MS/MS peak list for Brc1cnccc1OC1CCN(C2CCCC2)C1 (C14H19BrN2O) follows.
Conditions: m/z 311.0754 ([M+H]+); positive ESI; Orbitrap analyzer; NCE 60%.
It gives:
(41.0384 96)
(43.0540 50)
(68.0491 73)
(69.0695 245)
(70.0647 999)
(173.9548 221)
